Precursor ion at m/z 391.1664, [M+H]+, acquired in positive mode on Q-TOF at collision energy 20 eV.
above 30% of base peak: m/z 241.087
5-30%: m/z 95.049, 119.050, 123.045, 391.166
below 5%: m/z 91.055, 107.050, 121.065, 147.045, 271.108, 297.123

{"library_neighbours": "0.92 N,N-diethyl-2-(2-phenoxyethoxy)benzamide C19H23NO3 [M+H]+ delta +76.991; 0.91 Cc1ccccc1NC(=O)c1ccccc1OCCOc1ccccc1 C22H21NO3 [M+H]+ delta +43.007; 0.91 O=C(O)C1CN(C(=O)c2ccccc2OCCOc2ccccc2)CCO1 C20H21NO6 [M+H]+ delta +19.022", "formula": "C23H22N2O4", "fragments": "241.087 C15H13O3+, 147.045 C9H7O2+, 123.045 C7H7O2+, 119.050 C8H7O+, 95.049 C6H7O+", "smiles": "CC(=O)Nc1ccc(NC(=O)c2ccccc2OCCOc2ccccc2)cc1"}
